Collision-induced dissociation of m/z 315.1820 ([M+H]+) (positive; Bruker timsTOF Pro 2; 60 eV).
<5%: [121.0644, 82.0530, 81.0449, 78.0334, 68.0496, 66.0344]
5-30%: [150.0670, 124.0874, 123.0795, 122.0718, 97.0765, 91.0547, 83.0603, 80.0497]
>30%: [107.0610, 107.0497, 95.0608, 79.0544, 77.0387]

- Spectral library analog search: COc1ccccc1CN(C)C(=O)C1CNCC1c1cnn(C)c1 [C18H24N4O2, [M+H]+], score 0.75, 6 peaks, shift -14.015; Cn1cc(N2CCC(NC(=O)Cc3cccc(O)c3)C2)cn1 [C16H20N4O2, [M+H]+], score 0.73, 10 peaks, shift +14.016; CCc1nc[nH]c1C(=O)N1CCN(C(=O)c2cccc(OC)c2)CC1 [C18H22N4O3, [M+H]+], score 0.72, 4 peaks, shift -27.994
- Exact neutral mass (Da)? 314.1743
- Possible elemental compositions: C8H24FN8O2P (+1.1 ppm), C17H22N4O2 (+1.4 ppm), C12H25F3N4S (-1.5 ppm), C17H30OS2 (+2.9 ppm), C12H22F4N4O (+5.6 ppm); 28 CHNOPSFCl formulas within 10 ppm
- what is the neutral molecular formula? C17H22N4O2
- Top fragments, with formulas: 124.0874 C6H10N3+, 122.0718 C6H8N3+, 107.0610 C6H7N2+, 107.0497 C7H7O+, 95.0608 C5H7N2+, 91.0547 C7H7+, 79.0544 C6H7+, 77.0387 C6H5+
- 2D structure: Cc1nccc(CNC(=O)NCc2ccccc2OC(C)C)n1
